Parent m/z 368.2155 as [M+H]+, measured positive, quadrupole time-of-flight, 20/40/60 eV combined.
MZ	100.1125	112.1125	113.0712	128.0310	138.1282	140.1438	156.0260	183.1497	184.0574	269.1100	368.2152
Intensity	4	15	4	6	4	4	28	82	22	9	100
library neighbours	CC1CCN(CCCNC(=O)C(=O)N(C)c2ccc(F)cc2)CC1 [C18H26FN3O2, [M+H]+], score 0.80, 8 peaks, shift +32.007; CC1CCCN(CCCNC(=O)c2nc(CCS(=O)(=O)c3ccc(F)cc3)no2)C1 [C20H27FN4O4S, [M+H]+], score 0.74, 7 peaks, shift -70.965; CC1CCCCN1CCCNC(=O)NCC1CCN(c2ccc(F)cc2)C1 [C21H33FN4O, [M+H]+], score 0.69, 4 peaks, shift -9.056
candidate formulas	C19H27F2N3O2 (+3.0 ppm), C9H25F4N9O2 (+4.1 ppm), C15H34N3O3PS (+6.5 ppm); 36 CHNOPSFCl formulas within 10 ppm
formula	C19H27F2N3O2
precursor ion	C19H28F2N3O2+
fragments	184.0574 C9H8F2NO+; 183.1497 C10H19N2O+; 156.0260 C7H4F2NO+
name	N'-(3,4-difluorophenyl)-N'-ethyl-N-[3-(4-methylpiperidin-1-yl)propyl]ethanediamide
smiles	CCN(C(=O)C(=O)NCCCN1CCC(C)CC1)c1ccc(F)c(F)c1
